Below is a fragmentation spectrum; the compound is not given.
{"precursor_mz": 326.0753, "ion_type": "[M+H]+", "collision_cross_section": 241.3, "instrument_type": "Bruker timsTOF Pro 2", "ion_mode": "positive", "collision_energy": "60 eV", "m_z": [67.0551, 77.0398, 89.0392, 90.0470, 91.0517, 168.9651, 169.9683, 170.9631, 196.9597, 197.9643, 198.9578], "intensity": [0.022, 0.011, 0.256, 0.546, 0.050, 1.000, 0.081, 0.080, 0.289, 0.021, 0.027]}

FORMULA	C15H20BrNO2
SMILES	Cc1cc(Br)cc(C(=O)N2CCCC2CC(C)O)c1
NAME	1-[1-(3-bromo-5-methylbenzoyl)pyrrolidin-2-yl]propan-2-ol
